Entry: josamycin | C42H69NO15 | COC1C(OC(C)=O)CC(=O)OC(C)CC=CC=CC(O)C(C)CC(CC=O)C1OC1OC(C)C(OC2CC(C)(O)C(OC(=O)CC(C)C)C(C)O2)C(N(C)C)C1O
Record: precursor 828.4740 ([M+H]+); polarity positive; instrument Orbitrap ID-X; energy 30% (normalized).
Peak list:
> 57.0697 → 0.036 = C4H9+
> 83.0489 → 0.199 = C5H7O+
> 85.0646 → 0.041 = C5H9O+
> 88.0755 → 0.039 = C4H10NO+
> 98.0962 → 0.040 = C6H12N+
> 109.0646 → 1.000 = C7H9O+
> 116.0704 → 0.036 = C5H10NO2+
> 127.0752 → 0.021 = C7H11O2+
> 132.1018 → 0.030 = C6H14NO2+
> 156.1017 → 0.077 = C8H14NO2+
> 174.1123 → 0.777 = C8H16NO3+
> 185.1169 → 0.032 = C10H17O3+
> 229.1433 → 0.137 = C12H21O4+
